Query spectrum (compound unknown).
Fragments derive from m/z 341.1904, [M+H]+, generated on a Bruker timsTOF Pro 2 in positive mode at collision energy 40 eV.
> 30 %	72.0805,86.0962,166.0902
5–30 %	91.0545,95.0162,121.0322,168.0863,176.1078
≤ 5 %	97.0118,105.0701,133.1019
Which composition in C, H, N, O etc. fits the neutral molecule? C17H28N2O3S. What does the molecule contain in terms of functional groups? sulfone; urea; benzene ring. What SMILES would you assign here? CCN(C(=O)NCC(C)(C)c1ccccc1)C(C)CS(C)(=O)=O.
